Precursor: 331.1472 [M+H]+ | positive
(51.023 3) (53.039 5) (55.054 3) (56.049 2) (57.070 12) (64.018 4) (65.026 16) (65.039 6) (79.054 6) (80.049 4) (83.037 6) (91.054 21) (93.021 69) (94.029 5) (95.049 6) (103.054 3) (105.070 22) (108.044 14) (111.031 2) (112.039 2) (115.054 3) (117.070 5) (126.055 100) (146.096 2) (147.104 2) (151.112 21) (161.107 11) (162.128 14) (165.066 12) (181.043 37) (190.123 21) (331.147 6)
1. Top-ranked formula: C18H22N2O2S
2. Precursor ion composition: C18H23N2O2S+
3. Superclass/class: Benzene and substituted derivatives / Phenylpropanes
4. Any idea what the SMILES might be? COc1cccc(N(C)C(=S)Oc2cccc(C(C)(C)C)c2)n1
5. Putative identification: Pyributicarb
6. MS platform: Orbitrap ID-X, MSn scans merged into one pseudo-MS2
7. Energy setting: NCE 20/30/40/60 merged
